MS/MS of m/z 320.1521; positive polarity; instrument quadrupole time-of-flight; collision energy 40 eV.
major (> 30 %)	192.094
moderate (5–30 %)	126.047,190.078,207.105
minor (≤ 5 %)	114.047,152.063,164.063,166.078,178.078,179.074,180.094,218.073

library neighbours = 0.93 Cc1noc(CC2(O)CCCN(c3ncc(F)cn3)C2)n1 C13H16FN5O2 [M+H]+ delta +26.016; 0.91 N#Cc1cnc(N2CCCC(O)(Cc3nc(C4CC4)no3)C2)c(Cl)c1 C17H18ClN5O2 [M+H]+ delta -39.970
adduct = [M+H]+
candidate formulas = C15H18FN5O2 (+1.2 ppm), C14H25NO5S (-1.6 ppm), C10H18F5N5O (+5.2 ppm); 34 CHNOPSFCl formulas within 10 ppm
formula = C15H18FN5O2
fragments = 192.094 C10H11FN3+; 190.078 C10H9FN3+; 166.078 C8H9FN3+; 152.063 C7H7FN3+; 126.047 C5H5FN3+
smiles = OC1(Cc2nc(C3CC3)no2)CCCN(c2ncc(F)cn2)C1
